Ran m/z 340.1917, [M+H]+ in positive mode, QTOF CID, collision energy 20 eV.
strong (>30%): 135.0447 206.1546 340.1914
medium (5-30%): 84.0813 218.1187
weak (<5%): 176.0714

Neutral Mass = 339.1834
Formula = C21H25NO3
Fragments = 218.1187 C13H16NO2+; 206.1546 C13H20NO+; 135.0447 C8H7O2+
Diagnostic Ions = 84.0813 = tetrahydropyridinium (piperidine type)
Groups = amide; phenol; benzene ring; piperidine
Smiles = Cc1cccc(C(=O)N2CCC(Oc3c(C)cccc3C)CC2)c1O
